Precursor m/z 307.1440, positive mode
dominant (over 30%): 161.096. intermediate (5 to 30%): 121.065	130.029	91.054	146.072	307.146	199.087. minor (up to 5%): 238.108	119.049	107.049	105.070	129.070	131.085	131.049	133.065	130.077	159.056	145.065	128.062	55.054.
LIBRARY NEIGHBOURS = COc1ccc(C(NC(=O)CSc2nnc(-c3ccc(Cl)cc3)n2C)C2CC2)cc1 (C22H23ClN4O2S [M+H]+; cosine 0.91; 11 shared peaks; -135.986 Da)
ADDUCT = [M+H-H2O]+
FORMULA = C19H20N2O3
FRAGMENTS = 199.087 C12H11N2O+; 161.096 C11H13O+; 146.072 C10H10O+; 130.029 C8H4NO+; 121.065 C8H9O+; 119.049 C8H7O+; 107.049 C7H7O+; 91.054 C7H7+
DIAGNOSTIC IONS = 121.065 = methoxybenzyl; 107.049 = hydroxybenzyl; 91.054 = benzyl/tropylium
RDBE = 11
GROUPS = amide; alcohol; methoxy; nitrile; benzene ring
SMILES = COc1ccc(CC(C)(O)CNC(=O)c2cccc(C#N)c2)cc1
INSTRUMENT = Orbitrap ID-X
COLLISION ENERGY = merged NCE 15/20/60
